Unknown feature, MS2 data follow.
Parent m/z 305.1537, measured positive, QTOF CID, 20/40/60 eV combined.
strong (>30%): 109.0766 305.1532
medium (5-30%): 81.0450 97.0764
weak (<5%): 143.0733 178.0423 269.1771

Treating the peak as [M+H]+ leaves a neutral of 305.1537 - 1.0073 = 304.1464 Da.
Entry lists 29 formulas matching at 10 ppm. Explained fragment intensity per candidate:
C13H22ClFN4O -0.6 ppm, 98%
C15H26Cl2N2 -2.9 ppm, 97%
C16H21ClN4 +3.1 ppm, 100%
C14H17FN6O +5.4 ppm, 98%
C17H16N6 +9.1 ppm, 98%
Anyone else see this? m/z 269.1771 fits C16H21N4+ from C16H21ClN4 but nothing from C17H16N6.
Formula C16H21ClN4 matches the most product ion signal (+3.1 ppm, 8 rings plus double bonds).
Going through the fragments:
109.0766 C6H9N2+, loss of C10H13ClN2
97.0764 C5H9N2+, loss of C11H13ClN2
81.0450 C4H5N2+, loss of C12H17ClN2
Substructures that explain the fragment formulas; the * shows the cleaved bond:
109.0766 *Cc1nccn1CC
97.0764 *c1nccn1CC
Hit: 1-(3-chlorophenyl)-N-[(1-ethyl-1H-imidazol-2-yl)methyl]pyrrolidin-3-amine, C16H21ClN4, CCn1ccnc1CNC1CCN(c2cccc(Cl)c2)C1
